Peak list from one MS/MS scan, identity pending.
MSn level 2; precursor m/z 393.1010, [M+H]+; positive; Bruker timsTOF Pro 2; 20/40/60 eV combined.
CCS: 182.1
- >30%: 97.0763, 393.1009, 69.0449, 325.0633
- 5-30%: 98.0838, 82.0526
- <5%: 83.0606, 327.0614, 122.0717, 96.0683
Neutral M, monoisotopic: 392.0930. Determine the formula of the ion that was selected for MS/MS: C15H17F4N4O2S+. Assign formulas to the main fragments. 325.0633 C12H13F4N2O2S+, 97.0763 C5H9N2+, 69.0449 C3H5N2+. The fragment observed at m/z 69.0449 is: C3H5N2+. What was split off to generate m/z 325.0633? C3H4N2. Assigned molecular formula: C15H16F4N4O2S. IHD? 8. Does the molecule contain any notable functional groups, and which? tertiary amine, sulfonamide, benzene ring, piperazine, imidazole, trifluoromethyl, aryl fluoride. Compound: 4-[4-fluoro-3-(trifluoromethyl)benzenesulfonyl]-2-(1H-imidazol-2-yl)-1-methylpiperazine. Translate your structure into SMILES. C1C(c2ncc[nH]2)N(C)CCN1S(=O)(=O)c1ccc(F)c(C(F)(F)F)c1.
